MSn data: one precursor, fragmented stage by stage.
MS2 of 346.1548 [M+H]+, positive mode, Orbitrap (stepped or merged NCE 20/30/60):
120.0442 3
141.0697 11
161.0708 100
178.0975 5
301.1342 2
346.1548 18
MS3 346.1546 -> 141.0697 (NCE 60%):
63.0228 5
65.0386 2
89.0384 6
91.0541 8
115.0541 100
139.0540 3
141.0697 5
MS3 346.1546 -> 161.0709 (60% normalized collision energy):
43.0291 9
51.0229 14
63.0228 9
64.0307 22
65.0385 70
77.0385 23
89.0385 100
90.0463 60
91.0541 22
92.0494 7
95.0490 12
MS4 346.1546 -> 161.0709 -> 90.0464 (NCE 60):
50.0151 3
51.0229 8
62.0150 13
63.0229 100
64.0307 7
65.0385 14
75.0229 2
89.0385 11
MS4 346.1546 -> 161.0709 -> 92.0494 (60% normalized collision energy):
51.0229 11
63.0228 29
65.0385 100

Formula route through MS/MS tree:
C21H20N3O2+ -(C10H11N3O2)-> C11H9+
C21H20N3O2+ -(C12H11NO)-> C9H9N2O+
1. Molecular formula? C21H19N3O2
2. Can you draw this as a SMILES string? c1ccoc1-c1cc(CNC(=O)Cc2cccc3ccccc23)nn1C
